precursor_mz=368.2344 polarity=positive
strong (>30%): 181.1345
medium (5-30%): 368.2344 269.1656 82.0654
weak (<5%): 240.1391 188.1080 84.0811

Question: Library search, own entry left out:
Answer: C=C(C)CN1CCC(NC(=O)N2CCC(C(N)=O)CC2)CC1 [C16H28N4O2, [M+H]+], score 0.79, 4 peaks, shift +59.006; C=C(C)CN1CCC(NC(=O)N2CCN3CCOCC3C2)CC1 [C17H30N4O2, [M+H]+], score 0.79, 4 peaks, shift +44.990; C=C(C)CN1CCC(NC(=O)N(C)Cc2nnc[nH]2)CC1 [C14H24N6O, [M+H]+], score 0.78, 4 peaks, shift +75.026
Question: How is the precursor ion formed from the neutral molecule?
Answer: [M+H]+
Question: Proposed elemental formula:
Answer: C22H29N3O2
Question: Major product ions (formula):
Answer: 269.1656 C17H21N2O+, 181.1345 C10H17N2O+, 82.0654 C5H8N+
Question: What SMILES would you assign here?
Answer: CC(C)c1oc(C2CCCN2CC(=O)NCC2CC2)nc1-c1ccccc1
Question: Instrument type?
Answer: Bruker timsTOF Pro 2
Question: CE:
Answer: 20/40/60 eV combined
